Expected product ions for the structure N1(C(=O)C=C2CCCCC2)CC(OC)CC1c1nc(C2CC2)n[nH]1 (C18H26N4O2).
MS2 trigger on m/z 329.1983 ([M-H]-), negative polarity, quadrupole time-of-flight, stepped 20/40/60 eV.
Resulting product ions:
{"mzs": [133.052,148.088,149.083,158.072,173.083,175.099,207.125,297.172,329.198],
 "intensities": [8,23,2,7,6,22,100,3,91]}
Collision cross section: 192.7
